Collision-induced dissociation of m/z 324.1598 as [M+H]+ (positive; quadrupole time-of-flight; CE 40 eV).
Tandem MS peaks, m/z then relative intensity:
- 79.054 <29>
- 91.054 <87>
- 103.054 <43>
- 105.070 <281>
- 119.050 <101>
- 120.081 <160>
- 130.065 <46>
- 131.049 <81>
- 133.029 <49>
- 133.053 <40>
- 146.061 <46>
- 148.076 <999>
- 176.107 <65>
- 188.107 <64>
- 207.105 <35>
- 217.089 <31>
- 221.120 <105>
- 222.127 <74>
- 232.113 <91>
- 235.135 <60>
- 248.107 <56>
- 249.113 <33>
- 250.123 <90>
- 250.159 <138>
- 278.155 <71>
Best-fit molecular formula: C20H21NO3. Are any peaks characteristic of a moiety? 91.054 = benzyl/tropylium. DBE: 11. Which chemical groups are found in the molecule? lactone, amide, benzene ring. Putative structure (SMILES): CCN(C(=O)C1Cc2ccccc2C(=O)O1)c1cc(C)ccc1C. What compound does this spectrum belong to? N-(2,5-dimethylphenyl)-N-ethyl-1-oxo-3,4-dihydro-1H-2-benzopyran-3-carboxamide.
